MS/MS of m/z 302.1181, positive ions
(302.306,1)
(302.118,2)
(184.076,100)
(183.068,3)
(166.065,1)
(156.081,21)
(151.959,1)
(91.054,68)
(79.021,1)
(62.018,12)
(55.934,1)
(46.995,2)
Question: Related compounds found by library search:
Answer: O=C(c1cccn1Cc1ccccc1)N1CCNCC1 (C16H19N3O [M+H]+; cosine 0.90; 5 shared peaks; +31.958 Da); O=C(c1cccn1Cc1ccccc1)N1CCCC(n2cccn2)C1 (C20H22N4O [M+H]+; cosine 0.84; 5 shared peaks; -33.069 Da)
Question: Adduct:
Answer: [M+H]+
Question: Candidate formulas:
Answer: C7H14F3N7O3 (-0.7 ppm), C20H15NO2 (+1.8 ppm), C8H18F2N5O3P (-2.4 ppm); 21 CHNOPSFCl formulas within 5 ppm
Question: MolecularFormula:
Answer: C20H15NO2
Question: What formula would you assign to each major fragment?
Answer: 184.076 C12H10NO+, 183.068 C12H9NO+, 156.081 C11H10N+, 91.054 C7H7+
Question: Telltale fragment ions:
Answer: 91.054 = benzyl/tropylium
Question: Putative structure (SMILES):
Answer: c1cccc2c1oc1cc(NC(=O)Cc3ccccc3)ccc12
Question: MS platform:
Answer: Orbitrap ID-X
Question: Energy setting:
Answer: NCE 45
